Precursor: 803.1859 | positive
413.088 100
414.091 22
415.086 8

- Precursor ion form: [2M+Na]+
- So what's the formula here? C19H19ClN2O5
- Which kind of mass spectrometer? Bruker timsTOF Pro 2
- CE: 60 eV
- CCS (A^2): 260.2
